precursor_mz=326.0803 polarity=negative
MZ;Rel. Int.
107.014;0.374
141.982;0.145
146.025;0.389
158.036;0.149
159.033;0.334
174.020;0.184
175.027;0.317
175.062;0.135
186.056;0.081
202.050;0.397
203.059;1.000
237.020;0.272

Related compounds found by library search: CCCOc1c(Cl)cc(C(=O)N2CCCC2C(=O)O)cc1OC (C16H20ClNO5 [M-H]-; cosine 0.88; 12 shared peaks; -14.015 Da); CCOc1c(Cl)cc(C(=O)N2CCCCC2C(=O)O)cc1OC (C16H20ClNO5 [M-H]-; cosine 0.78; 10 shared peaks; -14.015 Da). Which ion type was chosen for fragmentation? [M-H]-. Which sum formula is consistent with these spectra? C15H18ClNO5. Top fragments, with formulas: 203.059 C11H9NO3-, 202.050 C11H8NO3-, 159.033 C9H5NO2-, 146.025 C8H4NO2-, 107.014 C6H3O2-. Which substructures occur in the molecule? carboxylic acid, amide, methoxy, benzene ring, pyrrolidine, aryl chloride. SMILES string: CCOc1c(Cl)cc(C(=O)N2CCCC2C(=O)O)cc1OC. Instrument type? Bruker timsTOF Pro 2. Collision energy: 60 eV. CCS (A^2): 246.1.
